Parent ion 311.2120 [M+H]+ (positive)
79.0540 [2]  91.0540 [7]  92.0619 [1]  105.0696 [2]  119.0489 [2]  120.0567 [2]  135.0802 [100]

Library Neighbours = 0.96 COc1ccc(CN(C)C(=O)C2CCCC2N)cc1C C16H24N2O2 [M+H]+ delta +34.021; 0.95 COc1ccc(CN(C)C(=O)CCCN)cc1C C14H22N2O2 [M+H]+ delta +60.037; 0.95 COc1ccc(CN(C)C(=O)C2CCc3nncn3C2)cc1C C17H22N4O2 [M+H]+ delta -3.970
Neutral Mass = 310.2045
Formula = C20H26N2O
Smiles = COc1ccc(CN2CCN(c3ccccc3C)CC2)cc1C
Name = methyl 2-methyl-4-{[4-(2-methylphenyl)-1-piperazinyl]methyl}phenyl ether
Instrument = Orbitrap ID-X
Collision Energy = NCE 60
